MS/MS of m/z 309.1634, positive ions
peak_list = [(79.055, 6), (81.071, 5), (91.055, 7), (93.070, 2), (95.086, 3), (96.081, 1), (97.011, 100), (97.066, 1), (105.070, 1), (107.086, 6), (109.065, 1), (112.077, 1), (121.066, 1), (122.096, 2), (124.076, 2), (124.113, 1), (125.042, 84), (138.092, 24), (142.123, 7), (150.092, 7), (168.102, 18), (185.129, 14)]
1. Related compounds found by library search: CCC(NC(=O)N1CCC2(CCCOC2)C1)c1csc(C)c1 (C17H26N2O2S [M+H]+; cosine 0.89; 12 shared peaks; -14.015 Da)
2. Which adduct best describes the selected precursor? [M+H]+
3. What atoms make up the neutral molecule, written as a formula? C16H24N2O2S
4. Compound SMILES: CCC(NC(=O)N1CCC2(CCOCC2)C1)c1cccs1
5. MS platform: Bruker timsTOF Pro 2
6. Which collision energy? 40 eV
7. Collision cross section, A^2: 175.6
